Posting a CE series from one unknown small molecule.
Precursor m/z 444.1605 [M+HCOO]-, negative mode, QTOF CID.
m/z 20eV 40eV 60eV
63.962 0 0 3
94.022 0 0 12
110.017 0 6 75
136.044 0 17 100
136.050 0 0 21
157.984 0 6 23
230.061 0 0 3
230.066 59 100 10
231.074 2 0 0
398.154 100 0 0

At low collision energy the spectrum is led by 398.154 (C18H25FN3O4S-); at high energy, 136.044 (C4H10NO2S-) takes over.
Can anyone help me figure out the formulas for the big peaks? 398.154 C18H25FN3O4S-; 230.066 C10H13FNO2S-; 136.044 C4H10NO2S-; 94.022 C6H3F-. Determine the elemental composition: C18H26FN3O4S. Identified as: 5-(diethylsulfamoyl)-2-fluoro-N-[3-oxo-3-(pyrrolidin-1-yl)propyl]benzamide. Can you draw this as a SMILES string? c1cc(S(=O)(=O)N(CC)CC)cc(C(=O)NCCC(=O)N2CCCC2)c1F.
